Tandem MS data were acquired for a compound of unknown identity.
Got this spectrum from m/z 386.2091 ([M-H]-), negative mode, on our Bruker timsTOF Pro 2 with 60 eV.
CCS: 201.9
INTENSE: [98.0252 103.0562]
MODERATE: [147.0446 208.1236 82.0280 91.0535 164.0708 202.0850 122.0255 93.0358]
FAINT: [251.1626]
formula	C21H29N3O4
smiles	CCN1CCCC1CN1CC(C(=O)NC(Cc2ccccc2)C(=O)O)CC1=O
name	(2S)-2-({1-[(1-ethylpyrrolidin-2-yl)methyl]-5-oxopyrrolidin-3-yl}formamido)-3-phenylpropanoic acid
